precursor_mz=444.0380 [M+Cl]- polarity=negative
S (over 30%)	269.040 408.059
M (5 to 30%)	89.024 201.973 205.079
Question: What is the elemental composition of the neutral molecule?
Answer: C18H20ClN3O2S2
Question: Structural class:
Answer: Benzenoids > Benzene and substituted derivatives > Halobenzenes
Question: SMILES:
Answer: c1cc(CNS(=O)(=O)c2c(C)sc(C)c2-c2n[nH]c(C)c2C)ccc1Cl
Question: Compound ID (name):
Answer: N-[(4-CHLOROPHENYL)METHYL]-4-(3,4-DIMETHYL-1H-PYRAZOL-5-YL)-2,5-DIMETHYLTHIOPHENE-3-SULFONAMIDE
Question: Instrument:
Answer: Orbitrap ID-X
Question: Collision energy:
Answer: NCE 20
